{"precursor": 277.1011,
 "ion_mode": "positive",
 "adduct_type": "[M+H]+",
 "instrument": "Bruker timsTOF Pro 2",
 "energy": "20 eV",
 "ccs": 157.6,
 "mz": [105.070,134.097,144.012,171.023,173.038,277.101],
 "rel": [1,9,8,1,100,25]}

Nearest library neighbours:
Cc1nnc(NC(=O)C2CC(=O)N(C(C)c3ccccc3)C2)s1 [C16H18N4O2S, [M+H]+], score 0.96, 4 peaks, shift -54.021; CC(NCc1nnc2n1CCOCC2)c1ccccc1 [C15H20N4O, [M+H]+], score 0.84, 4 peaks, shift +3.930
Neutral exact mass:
276.0932
What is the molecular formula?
C14H16N2O2S
Calculated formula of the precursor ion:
C14H17N2O2S+
Identity:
N-methyl-N-(1-phenylethyl)pyridine-3-sulfonamide
Inferred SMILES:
CC(c1ccccc1)N(C)S(=O)(=O)c1cccnc1
